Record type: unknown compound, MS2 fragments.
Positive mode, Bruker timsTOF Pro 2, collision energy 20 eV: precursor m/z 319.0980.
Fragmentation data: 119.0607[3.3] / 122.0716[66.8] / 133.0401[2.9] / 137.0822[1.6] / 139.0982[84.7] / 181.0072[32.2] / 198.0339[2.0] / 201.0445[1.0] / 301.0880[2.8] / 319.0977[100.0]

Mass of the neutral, [M+H]+ basis: 319.0980 - 1.0073 = 318.0907 Da
Mass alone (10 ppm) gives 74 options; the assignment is C13H14N6O2S, error +2.6 ppm, RDBE 10.
Annotated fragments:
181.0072 C7H5N2O2S+, loss of C6H10N4
139.0982 C6H11N4+, loss of C7H4N2O2S
122.0716 C6H8N3+, loss of C7H7N3O2S
119.0607 C7H7N2+, loss of C6H8N4O2S
Cleaved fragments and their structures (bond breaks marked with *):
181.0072 *S(=O)(=O)c1c[nH]c2ncccc12
139.0982 *NC1CCCn2ncnc21
122.0716 *C1CCCn2ncnc21
119.0607 *c1c[nH]c2ncccc12
Confirmed: O=S(=O)(NC1CCCn2ncnc21)c1c[nH]c2ncccc12 (C13H14N6O2S).
